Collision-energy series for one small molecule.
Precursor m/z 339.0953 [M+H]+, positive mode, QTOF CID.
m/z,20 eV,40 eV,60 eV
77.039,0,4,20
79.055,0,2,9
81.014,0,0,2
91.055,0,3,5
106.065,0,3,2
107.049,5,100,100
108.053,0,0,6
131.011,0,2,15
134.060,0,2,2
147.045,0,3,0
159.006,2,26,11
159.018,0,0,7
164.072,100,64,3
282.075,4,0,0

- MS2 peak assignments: 159.006 C7H2F3O+, 131.011 C6H2F3+, 107.049 C7H7O+, 77.039 C6H5+
- What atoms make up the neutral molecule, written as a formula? C16H13F3N2O3
- Structure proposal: C(N)(=O)COc1cccc(CNC(=O)c2cc(F)c(F)c(F)c2)c1
